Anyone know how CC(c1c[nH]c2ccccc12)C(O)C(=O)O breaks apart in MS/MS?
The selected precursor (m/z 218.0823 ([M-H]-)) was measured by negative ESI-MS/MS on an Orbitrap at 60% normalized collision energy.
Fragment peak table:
172.0766 4
157.0532 36
156.0818 2
144.0820 2
142.0662 29
130.0661 4
128.0505 4
116.0505 100
72.9928 17
44.9978 4
